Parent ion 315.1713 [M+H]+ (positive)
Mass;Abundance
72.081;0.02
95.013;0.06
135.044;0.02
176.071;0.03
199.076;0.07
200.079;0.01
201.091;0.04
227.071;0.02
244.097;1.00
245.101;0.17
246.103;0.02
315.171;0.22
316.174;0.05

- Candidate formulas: C18H22N2O3 (+3.1 ppm), C13H28FO5P (-5.8 ppm), C23H22O (-9.7 ppm); 36 CHNOPSFCl formulas within 10 ppm
- Molecular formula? C18H22N2O3
- Structure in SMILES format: COc1cccc(C(CNC(=O)c2ccco2)N2CCCC2)c1
- Which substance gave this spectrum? N-[2-(3-methoxyphenyl)-2-(pyrrolidin-1-yl)ethyl]furan-2-carboxamide
- MS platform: Bruker timsTOF Pro 2
- Collision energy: 20 eV
- Collision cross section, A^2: 174.1
